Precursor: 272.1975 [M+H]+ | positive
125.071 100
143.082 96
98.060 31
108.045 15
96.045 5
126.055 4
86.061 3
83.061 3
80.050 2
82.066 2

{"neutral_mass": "271.1896", "formula": "C13H25N3O3", "fragments": "143.082 C6H11N2O2+; 125.071 C6H9N2O+; 98.060 C5H8NO+", "groups": "amide, alcohol, tertiary amine, pyrrolidine", "smiles": "CC(C)N(C(=O)CN1CCC(O)(C(N)=O)C1)C(C)C", "instrument": "Bruker timsTOF Pro 2", "collision_energy": "40 eV"}
